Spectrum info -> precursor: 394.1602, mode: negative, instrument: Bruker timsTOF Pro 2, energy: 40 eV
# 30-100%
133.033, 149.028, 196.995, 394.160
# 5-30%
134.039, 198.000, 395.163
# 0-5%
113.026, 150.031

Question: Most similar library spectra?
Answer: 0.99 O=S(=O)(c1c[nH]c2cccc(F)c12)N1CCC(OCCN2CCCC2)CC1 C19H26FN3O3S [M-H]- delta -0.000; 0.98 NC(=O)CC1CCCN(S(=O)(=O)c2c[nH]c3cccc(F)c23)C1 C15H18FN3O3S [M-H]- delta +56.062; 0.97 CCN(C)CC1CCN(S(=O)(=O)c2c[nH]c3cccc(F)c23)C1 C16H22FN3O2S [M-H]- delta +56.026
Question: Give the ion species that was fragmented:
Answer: [M-H]-
Question: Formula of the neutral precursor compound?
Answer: C19H26FN3O3S
Question: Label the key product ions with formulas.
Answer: 196.995 C8H4FNO2S-, 133.033 C5H9O2S-
Question: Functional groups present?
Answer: amide; sulfonamide; benzene ring; indole; piperidine; aryl fluoride
Question: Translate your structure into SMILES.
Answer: CC(C)C(C)NC(=O)C1CCN(S(=O)(=O)c2c[nH]c3cccc(F)c23)CC1
